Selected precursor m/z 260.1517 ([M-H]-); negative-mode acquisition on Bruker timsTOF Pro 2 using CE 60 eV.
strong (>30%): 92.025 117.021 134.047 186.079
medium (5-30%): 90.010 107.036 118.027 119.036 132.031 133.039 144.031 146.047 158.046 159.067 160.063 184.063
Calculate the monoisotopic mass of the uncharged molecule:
261.1590
Composition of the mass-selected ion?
C13H18N5O-
What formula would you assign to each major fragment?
186.079 C9H8N5-, 184.063 C9H6N5-, 160.063 C7H6N5-, 146.047 C6H4N5-, 144.031 C6H2N5-, 134.047 C5H4N5-, 119.036 C5H3N4-, 117.021 C5HN4-
Fragment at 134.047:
C5H4N5-
Which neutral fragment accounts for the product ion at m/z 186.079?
C4H10O
Diagnostic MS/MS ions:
134.047 = deprotonated adenine
Formula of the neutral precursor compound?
C13H19N5O
RDBE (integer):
7
List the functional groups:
pyrrolidine, imidazole, pyrimidine
What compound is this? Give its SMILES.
CC(C)COC1CCN(c2ncnc3nc[nH]c23)C1
